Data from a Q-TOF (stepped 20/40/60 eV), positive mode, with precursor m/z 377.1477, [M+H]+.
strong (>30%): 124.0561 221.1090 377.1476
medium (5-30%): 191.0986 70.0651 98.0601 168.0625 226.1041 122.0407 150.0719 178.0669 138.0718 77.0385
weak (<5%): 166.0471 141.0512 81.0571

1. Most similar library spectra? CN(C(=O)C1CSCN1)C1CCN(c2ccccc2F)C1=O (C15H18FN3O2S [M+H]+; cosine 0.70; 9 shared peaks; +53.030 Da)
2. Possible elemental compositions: C20H19F3N2O2 (+1.5 ppm), C12H27Cl2FN6S (+6.7 ppm), C20H25ClN2OS (+7.5 ppm); 113 CHNOPSFCl formulas within 10 ppm
3. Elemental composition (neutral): C20H19F3N2O2
4. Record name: 3-[2-(3,4-difluorophenyl)morpholin-4-yl]-1-(2-fluorophenyl)pyrrolidin-2-one
5. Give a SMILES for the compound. O=C1C(N2CCOC(c3ccc(F)c(F)c3)C2)CCN1c1ccccc1F
